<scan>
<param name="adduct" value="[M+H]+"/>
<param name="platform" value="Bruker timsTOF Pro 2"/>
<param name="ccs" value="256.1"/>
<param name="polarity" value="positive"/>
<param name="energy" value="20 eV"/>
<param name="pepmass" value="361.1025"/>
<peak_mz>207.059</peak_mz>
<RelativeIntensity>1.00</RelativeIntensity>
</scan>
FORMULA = C18H17FN2O3S
FRAGMENTS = 207.059 C10H11N2OS+
GROUPS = ester; benzene ring; thiophene; pyrimidine; aryl fluoride
SMILES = Cc1sc2nc(C(C)OC(=O)Cc3ccc(F)cc3)[nH]c(=O)c2c1C
